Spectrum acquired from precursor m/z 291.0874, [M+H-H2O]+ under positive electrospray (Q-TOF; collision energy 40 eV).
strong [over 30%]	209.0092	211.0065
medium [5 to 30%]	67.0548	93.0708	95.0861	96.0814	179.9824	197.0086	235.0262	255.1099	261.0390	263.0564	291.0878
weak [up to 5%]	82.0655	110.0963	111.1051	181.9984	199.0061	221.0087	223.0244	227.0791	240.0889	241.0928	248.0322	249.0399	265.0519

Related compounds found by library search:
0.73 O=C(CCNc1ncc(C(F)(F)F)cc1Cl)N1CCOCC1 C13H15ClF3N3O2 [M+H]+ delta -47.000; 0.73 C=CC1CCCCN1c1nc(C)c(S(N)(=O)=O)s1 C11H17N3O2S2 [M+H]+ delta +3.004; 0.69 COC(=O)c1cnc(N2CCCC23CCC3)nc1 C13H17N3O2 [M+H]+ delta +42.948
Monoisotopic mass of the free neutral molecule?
308.0903
Formulas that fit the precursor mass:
C13H16ClF3N2O (+1.2 ppm), C8H14ClFN8O2 (-1.8 ppm), C9H18ClN6O2P (-3.4 ppm), C12H20O7S (-7.4 ppm); 56 CHNOPSFCl formulas within 10 ppm
Determine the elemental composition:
C13H16ClF3N2O
Give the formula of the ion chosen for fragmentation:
C13H15ClF3N2+
Can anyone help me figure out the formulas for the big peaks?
263.0564 C11H11ClF3N2+, 209.0092 C7H5ClF3N2+, 96.0814 C6H10N+, 95.0861 C7H11+, 67.0548 C5H7+
SMILES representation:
CC(C)(O)C1CCCN1c1ncc(C(F)(F)F)cc1Cl
